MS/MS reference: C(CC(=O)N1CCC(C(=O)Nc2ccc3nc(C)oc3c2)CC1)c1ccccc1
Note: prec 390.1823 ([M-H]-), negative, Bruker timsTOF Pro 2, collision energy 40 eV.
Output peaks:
390.183, 2; 258.125, 100; 242.119, 3; 241.099, 2; 216.140, 5; 148.077, 13; 147.056, 45; 110.061, 3
CCS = 219.8
